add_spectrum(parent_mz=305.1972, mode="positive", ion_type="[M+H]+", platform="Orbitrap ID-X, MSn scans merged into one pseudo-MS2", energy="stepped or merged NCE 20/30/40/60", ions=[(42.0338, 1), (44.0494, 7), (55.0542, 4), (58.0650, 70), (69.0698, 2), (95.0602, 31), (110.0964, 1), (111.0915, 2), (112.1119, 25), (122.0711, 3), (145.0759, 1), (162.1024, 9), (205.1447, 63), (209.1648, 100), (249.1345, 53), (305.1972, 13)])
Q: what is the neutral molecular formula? C16H24N4O2. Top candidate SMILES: C(Oc1ncccn1)C1CCCN(CC2CC(=O)N(C)C2)C1.
